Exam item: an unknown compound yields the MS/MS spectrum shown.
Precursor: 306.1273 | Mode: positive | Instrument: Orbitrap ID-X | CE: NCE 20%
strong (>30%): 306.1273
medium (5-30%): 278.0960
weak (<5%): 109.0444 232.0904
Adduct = [M+H]+
Formula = C15H19N3O2S
Groups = ester, thiophene, pyrimidine
Smiles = CCCNc1ncnc2sc3c(c12)C(C(=O)OCC)CC3
